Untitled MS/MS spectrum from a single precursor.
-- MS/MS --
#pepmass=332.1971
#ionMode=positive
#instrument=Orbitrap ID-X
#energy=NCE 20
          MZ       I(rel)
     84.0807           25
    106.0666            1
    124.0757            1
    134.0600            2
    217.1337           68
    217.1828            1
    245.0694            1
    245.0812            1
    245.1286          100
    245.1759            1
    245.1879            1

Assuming [M+H]+, what neutral mass results? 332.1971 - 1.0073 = 331.1898 Da.
Even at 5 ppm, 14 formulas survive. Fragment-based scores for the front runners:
C18H25N3O3 +0.7 ppm, 99%
C14H29F3NO2P +3.1 ppm, 98%
C12H26N7O2P +3.8 ppm, 99%
Rather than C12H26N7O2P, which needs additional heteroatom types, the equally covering C18H25N3O3 is selected (+0.7 ppm, RDBE 8).
Candidate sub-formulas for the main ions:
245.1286 C14H17N2O2+, loss of morpholine (C4H9NO)
217.1337 C13H17N2O+, loss of C5H9NO2
84.0807 C5H10N+, loss of C13H16N2O3; tetrahydropyridinium (piperidine type)
Candidate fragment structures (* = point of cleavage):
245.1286 *C(=O)C1CCCCN1C(=O)C(C)c1cccnc1
217.1337 *C1CCCCN1C(=O)C(C)c1cccnc1
84.0807 *C1CCCCN1*
Spectrum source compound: CC(C(=O)N1CCCCC1C(=O)N1CCOCC1)c1cccnc1, C18H25N3O3.
Spatial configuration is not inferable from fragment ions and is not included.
